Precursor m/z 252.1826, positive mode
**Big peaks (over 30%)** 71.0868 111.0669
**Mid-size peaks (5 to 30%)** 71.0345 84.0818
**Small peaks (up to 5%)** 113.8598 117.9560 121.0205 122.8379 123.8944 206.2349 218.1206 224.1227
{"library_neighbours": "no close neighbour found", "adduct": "[M+H]+", "candidate_formulas": "C9H22FN5O2 (-1.7 ppm), C12H21N5O (+2.8 ppm), C10H26N3O2P (-3.7 ppm), C11H26ClN3O (-4.4 ppm), C11H25NO5 (+8.2 ppm)", "formula": "C12H21N5O", "fragments": "111.0669 C4H7N4+, 71.0868 C5H11+, 71.0345 CH3N4+", "rdbe": "5", "smiles": "CCC(CC)C(=O)NC(C)c1nnnn1C1CC1", "instrument": "Bruker timsTOF Pro 2", "collision_energy": "60 eV", "ccs": "158.8"}
